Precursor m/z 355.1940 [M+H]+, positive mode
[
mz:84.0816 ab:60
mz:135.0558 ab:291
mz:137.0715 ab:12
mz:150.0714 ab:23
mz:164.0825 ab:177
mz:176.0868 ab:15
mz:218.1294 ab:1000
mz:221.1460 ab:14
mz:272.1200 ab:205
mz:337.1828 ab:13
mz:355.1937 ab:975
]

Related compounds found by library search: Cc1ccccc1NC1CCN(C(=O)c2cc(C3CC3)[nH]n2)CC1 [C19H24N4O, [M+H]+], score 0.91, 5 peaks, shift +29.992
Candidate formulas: C11H26N6O7 (+1.2 ppm), C19H28ClFN2O (-2.0 ppm), C20H23FN4O (+3.2 ppm), C20H31FS2 (+4.5 ppm), C15H29F2N2O3P (-4.7 ppm); 44 CHNOPSFCl formulas within 10 ppm
Chemical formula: C20H23FN4O
Exercise: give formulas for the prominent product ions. 218.1294 C12H16N3O+, 164.0825 C8H10N3O+, 135.0558 C7H7N2O+, 84.0816 C5H10N+
Rings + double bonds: 11
Structure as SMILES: O=C(c1n[nH]c2c1CCC2)N1CCC(N2CCc3cc(F)ccc32)CC1
Instrument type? Bruker timsTOF Pro 2
Collision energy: 20 eV
Collision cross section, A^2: 184.4
